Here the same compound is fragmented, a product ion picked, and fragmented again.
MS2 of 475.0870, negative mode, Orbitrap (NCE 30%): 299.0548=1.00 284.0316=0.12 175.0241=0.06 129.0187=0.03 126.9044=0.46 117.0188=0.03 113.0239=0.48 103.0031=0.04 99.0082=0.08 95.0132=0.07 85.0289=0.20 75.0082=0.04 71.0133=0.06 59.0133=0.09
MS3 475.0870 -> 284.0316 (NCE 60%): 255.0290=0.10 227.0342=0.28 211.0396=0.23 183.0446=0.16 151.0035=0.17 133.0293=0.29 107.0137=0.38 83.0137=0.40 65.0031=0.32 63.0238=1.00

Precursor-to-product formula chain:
C22H19O12- -(C7H11O6)-> C15H8O6-
How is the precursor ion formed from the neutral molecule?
[M-H]-
Composition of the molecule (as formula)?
C22H20O12
What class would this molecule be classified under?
Phenylpropanoids and polyketides > Flavonoids > Flavonoid glycosides
Resolved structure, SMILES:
COc1ccc(-c2cc(=O)c3c(O)cc(OC4OC(C(=O)O)C(O)C(O)C4O)cc3o2)cc1O
What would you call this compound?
DiosMetin 7-O-beta-D-Glucuronide
